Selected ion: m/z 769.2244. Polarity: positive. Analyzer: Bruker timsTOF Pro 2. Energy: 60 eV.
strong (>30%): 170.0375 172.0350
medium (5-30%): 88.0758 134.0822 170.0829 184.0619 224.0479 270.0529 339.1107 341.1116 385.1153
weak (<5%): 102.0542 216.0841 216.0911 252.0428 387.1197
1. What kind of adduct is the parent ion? [2M+H]+
2. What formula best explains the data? C17H21ClN2O6
3. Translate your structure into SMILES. c1cc(OC)c(N2CC(C(=O)NC(C)(COC)C(=O)O)CC2=O)cc1Cl
